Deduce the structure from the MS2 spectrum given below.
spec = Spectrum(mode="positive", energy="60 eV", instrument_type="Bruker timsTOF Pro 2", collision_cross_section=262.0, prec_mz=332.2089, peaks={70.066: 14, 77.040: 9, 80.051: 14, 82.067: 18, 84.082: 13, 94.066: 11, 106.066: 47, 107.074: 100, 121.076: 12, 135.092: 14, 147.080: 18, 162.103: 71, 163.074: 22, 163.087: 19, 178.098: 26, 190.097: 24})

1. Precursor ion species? [M+H]+
2. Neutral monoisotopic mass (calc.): 331.2008
3. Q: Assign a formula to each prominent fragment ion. 190.097 C10H12N3O+; 178.098 C9H12N3O+; 162.103 C9H12N3+; 107.074 C7H9N+; 106.066 C7H8N+
4. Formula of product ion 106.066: C7H8N+
5. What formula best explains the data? C17H25N5O2
6. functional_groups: amide; secondary amine; pyridine; piperidine; pyrazole
7. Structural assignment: C1CNCCC1N(C)C(=O)COc1nn(C)c2nc(C)cc(C)c12
8. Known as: N-methyl-N-(piperidin-4-yl)-2-({1,4,6-trimethyl-1H-pyrazolo[3,4-b]pyridin-3-yl}oxy)acetamide
